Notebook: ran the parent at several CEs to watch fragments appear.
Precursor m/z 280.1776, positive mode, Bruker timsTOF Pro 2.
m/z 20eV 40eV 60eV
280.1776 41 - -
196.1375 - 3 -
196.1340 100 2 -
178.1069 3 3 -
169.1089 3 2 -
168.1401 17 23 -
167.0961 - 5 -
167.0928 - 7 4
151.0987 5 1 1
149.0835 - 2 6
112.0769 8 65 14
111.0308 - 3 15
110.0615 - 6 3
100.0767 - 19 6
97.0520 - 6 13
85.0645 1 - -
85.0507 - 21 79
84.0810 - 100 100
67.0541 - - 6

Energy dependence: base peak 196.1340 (C11H18NO2+) at low CE -> 84.0810 (C5H10N+) at high CE.
{"adduct": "[M+H]+", "fragments": "196.1340 C11H18NO2+, 168.1401 C10H18NO+, 112.0769 C6H10NO+, 111.0308 C3H3N4O+, 100.0767 C5H10NO+, 97.0520 C3H5N4+, 85.0507 C2H5N4+, 84.0810 C5H10N+", "formula": "C13H21N5O2", "smiles": "CC(C)(C)C(=O)N1CCCC(C(=O)Nc2nnc[nH]2)C1"}
